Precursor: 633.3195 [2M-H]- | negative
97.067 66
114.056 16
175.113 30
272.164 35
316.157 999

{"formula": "C18H23NO4", "precursor_ion": "C36H45N2O8-", "fragments": "316.157 C18H22NO4-; 272.164 C17H22NO2-; 97.067 C6H9O-", "smiles": "O=C(O)C1CCN(C(=O)C(OC2CCCC2)c2ccccc2)C1", "instrument": "Bruker timsTOF Pro 2", "collision_energy": "stepped 20/40/60 eV", "ccs": "254.1"}
